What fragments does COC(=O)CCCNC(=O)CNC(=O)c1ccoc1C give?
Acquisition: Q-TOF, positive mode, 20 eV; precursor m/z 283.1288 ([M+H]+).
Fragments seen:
strong (>30%): 109.0292 [C6H5O2+] 118.0872 [C5H12NO2+] 101.0605 [C5H9O2+] 166.0505 [C8H8NO3+]
medium (5-30%): 138.0559 [C7H8NO2+]
weak (<5%): 86.0611 [C4H8NO+]
